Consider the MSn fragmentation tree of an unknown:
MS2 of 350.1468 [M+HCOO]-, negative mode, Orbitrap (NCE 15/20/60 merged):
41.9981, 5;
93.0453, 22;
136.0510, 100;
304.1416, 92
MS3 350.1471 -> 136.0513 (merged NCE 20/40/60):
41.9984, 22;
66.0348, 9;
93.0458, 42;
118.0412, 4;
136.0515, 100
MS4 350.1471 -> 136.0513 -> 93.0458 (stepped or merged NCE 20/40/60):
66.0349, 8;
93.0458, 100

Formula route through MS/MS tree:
C15H20N5O5- -(C9H14N2O4)-> C6H6N3O- -(CHNO)-> C5H5N2-
{"formula": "C14H19N5O3", "smiles": "CCC(=O)N1CCC(NC(=O)Nc2ccc(C(N)=O)nc2)C1", "name": "5-{[(1-propanoylpyrrolidin-3-yl)carbamoyl]amino}pyridine-2-carboxamide"}
